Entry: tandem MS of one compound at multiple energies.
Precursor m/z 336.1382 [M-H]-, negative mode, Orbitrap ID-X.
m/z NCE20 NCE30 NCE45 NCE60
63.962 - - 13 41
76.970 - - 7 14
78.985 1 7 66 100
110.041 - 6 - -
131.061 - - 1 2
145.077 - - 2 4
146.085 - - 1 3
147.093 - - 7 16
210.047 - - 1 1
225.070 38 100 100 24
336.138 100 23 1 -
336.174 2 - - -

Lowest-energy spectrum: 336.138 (C16H22N3O3S-) on top. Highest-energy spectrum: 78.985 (CH3O2S-) on top.
Q: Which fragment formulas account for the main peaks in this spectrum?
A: 225.070 C10H13N2O2S-, 147.093 C9H11N2-, 78.985 CH3O2S-, 76.970 CHO2S-, 63.962 O2S-
Q: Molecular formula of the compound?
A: C16H23N3O3S
Q: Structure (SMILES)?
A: O=S(C)(=O)Nc1cccc2c1CCN(C(=O)NCC1CCC1)C2
Q: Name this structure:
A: N-(cyclobutylmethyl)-5-methanesulfonamido-1,2,3,4-tetrahydroisoquinoline-2-carboxamide
